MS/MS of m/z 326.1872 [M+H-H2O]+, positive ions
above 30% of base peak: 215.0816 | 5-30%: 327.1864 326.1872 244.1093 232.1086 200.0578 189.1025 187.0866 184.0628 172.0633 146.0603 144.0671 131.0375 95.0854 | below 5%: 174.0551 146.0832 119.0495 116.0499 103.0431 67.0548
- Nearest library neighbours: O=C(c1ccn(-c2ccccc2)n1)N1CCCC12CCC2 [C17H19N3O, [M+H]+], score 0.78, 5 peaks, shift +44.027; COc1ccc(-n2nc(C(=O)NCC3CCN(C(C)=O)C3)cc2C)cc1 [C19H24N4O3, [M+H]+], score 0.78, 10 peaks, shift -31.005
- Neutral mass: 343.1896
- Elemental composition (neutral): C19H25N3O3
- Which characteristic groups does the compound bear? amide; alcohol; methoxy; benzene ring; pyrazole
- Give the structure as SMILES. COc1ccc(-n2nc(C(=O)NCC3(O)CCCC3C)cc2C)cc1
- Instrument: Bruker timsTOF Pro 2
- Collision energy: 20/40/60 eV combined
- CCS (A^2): 182.2
